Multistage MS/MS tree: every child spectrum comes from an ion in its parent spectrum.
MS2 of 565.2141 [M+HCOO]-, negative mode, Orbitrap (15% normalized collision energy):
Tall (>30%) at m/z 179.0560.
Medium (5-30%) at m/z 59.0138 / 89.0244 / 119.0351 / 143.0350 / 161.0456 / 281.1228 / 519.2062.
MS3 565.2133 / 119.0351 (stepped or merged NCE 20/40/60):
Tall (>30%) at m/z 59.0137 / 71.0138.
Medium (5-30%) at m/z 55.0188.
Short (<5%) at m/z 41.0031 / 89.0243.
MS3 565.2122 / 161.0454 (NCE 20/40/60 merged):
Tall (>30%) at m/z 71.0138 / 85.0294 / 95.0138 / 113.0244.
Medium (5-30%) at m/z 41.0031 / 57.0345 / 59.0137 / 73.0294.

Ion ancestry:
C24H37O15-, minus C20H30O11 gives C4H7O4-
C24H37O15-, minus C18H28O10 gives C6H9O5-
Question: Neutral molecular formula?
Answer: C23H36O13
Question: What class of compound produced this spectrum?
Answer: Lipids and lipid-like molecules > Prenol lipids > Terpene glycosides
Question: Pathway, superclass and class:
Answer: Terpenoids; Monoterpenoids
Question: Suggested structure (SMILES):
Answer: CC(=O)OCC1(O)C(O)CC2C(COC3OC(CO)C(O)C(O)C3O)=COC(OC(=O)CC(C)C)C21
